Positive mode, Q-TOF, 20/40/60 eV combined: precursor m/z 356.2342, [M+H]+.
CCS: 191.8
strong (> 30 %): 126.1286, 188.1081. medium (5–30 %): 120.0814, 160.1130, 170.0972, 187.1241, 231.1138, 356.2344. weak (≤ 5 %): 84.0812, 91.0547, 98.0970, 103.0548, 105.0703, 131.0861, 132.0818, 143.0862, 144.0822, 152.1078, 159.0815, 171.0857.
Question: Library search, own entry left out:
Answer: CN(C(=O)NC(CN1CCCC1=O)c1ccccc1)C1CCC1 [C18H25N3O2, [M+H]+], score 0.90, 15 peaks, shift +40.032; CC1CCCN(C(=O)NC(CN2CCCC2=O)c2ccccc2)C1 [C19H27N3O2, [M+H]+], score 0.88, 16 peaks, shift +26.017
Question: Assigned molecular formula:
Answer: C21H29N3O2
Question: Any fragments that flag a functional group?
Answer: 91.0547 = benzyl/tropylium
Question: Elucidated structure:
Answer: c1(C(CN2CCCC2=O)NC(=O)N2CCC3(CCC3)CC2)ccccc1
